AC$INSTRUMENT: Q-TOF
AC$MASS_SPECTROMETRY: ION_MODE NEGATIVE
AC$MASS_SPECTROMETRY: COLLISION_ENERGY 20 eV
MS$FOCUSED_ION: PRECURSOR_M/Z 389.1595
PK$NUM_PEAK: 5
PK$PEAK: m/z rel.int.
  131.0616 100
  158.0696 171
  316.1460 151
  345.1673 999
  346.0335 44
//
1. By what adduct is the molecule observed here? [M+HCOO]-
2. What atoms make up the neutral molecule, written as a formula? C16H20N6O3
3. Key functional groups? carboxylic acid; amide; piperidine; alkyne
4. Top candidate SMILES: C#CCCC1(CCC(=O)N2CCCC(n3cc(C(=O)O)nn3)C2)N=N1
